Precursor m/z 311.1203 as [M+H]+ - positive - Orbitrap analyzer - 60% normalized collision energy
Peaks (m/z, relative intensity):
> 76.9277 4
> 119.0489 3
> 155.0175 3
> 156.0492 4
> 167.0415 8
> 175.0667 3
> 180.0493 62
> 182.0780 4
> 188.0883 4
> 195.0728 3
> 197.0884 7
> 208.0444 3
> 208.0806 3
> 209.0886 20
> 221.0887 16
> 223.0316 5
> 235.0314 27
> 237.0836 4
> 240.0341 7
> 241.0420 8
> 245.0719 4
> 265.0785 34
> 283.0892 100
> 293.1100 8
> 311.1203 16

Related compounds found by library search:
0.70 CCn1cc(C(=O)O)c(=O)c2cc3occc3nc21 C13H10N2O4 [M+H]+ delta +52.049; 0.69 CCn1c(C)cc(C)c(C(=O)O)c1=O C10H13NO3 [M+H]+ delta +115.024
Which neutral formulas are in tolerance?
C15H16F2N2O3 (+0.4 ppm), C12H21Cl2FN4 (+0.9 ppm), C17H20ClFO2 (-1.8 ppm), C10H19F5N2OS (-2.6 ppm), C10H16F6N2O2 (+4.6 ppm); 26 CHNOPSFCl formulas within 5 ppm
So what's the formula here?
C15H16F2N2O3
Peak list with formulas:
283.0892 C13H13F2N2O3+, 265.0785 C13H11F2N2O2+, 235.0314 C11H5F2N2O2+
In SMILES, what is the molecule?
CCCNc1c(F)cc2c(=O)c(C(=O)O)cn(CC)c2c1F
